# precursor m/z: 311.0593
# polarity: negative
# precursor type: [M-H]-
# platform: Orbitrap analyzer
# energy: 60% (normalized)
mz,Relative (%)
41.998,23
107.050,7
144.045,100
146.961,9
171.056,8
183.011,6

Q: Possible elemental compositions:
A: C17H13ClN2O2 (+0.1 ppm), C10H13ClN8S (-2.1 ppm), C15H9FN4O3 (+2.3 ppm), C11H8N10S (+3.7 ppm); 34 CHNOPSFCl formulas within 5 ppm
Q: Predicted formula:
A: C17H13ClN2O2
Q: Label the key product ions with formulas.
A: 171.056 C10H7N2O-, 144.045 C9H6NO-, 107.050 C7H7O-, 41.998 CNO-
Q: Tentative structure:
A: O=C(NCc1cncc(-c2ccco2)c1)c1cccc(Cl)c1
